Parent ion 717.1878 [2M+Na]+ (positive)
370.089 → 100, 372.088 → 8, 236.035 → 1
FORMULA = C18H18FNO3S
PRECURSOR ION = C36H36F2N2NaO6S2+
INSTRUMENT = Bruker timsTOF Pro 2
COLLISION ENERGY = stepped 20/40/60 eV
CCS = 256.0
